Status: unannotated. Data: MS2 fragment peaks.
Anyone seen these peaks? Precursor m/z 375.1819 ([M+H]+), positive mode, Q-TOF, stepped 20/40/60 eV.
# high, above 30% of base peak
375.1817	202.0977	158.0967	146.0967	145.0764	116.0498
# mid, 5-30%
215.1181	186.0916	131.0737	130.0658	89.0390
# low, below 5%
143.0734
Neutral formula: C22H22N4O2. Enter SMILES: N#Cc1cccc(CNC(=O)CN2CC(=O)Nc3cccc4c3C2CCC4)c1. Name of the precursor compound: N-[(3-cyanophenyl)methyl]-2-{12-oxo-10,13-diazatricyclo[7.4.1.0,5,14]tetradeca-1,3,5(14)-trien-10-yl}acetamide.
